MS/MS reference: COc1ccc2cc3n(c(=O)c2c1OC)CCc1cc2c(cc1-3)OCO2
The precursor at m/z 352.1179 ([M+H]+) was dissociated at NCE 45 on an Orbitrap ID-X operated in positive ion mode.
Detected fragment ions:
strong (>30%): 337.0956 [C19H15NO5+] 322.0721 [C18H12NO5+]
medium (5-30%): 308.0929 [C18H14NO4+] 294.0775 [C17H12NO4+]
weak (<5%): 352.1187 [C20H18NO5+] 336.0874 [C19H14NO5+] 320.0928 [C19H14NO4+] 319.0852 [C19H13NO4+]
